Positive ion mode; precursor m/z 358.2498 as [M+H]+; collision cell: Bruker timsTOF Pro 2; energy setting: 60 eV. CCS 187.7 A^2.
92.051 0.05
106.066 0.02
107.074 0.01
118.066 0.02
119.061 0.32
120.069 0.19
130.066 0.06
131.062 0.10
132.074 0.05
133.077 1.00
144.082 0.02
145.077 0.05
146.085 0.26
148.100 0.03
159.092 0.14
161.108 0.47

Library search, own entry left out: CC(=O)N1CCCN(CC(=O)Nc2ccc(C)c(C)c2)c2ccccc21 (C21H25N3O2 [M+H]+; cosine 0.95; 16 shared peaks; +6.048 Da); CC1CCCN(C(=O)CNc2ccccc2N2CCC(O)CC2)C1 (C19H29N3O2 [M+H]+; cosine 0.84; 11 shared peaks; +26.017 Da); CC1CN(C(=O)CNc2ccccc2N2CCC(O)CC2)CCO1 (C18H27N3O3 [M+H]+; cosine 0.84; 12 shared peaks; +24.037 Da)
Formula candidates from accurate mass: C12H33FN7O2P (+2.2 ppm), C21H31N3O2 (+2.5 ppm), C11H32FN9OS (-2.6 ppm), C16H32ClN7 (+4.9 ppm), C19H30F3N3 (+9.4 ppm); 21 CHNOPSFCl formulas within 10 ppm
Formula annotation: C21H31N3O2
Major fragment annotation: 161.108 C10H13N2+; 146.085 C9H10N2+; 133.077 C8H9N2+; 120.069 C7H8N2+; 119.061 C7H7N2+
What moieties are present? amide, aniline nitrogen, benzene ring
SMILES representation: CC(=O)N1CCCN(CC(=O)N(C)CC2CCCCC2)c2ccccc21
